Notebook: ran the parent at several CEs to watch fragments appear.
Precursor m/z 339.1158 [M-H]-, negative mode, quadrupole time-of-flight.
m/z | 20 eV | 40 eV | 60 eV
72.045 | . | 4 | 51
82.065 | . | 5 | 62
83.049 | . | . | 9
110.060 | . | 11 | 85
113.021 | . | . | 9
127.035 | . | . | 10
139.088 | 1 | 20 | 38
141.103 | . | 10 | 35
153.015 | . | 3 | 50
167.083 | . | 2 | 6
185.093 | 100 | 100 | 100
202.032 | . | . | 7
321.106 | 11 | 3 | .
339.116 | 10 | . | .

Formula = C16H18F2N2O4
Name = (2S,5S)-1-[2-(2,3-difluorophenyl)acetyl]-5-(methylcarbamoyl)piperidine-2-carboxylic acid
Smiles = CNC(=O)C1CCC(C(=O)O)N(C(=O)Cc2cccc(F)c2F)C1
